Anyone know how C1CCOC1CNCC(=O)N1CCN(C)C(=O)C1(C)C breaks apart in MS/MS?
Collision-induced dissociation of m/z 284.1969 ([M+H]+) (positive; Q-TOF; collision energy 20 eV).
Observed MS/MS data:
70.0658	3	C4H8N+
114.0919	100	C6H12NO+
115.0870	6	C5H11N2O+
115.1212	3	C6H15N2+
126.0899	3	C7H12NO+
143.1180	19	C7H15N2O+
169.1004	3
171.1177	3
284.1966	56	C14H26N3O3+
